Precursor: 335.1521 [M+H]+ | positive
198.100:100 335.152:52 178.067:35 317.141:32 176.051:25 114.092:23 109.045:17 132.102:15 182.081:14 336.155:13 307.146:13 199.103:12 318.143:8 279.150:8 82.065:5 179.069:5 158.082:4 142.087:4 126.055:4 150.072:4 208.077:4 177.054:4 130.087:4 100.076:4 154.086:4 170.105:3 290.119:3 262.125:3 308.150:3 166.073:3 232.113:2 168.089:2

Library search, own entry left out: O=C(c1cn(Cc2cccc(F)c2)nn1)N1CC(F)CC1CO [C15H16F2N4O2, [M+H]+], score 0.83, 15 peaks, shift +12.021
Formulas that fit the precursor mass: C10H25Cl2FN6O (-0.8 ppm), C16H19FN4O3 (+2.1 ppm), C19H18N4O2 (+5.5 ppm); 55 CHNOPSFCl formulas within 10 ppm
From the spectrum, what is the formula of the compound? C16H19FN4O3
What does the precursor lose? H2O (water) to 317.141
Moieties: amide, alcohol, methoxy, benzene ring, pyrrolidine, aryl fluoride
Best-matching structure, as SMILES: N1(C(=O)c2cn(Cc3cccc(F)c3)nn2)CC(OC)CC1CO
Which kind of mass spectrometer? Bruker timsTOF Pro 2
Collision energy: 20 eV
Collision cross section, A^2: 181.1
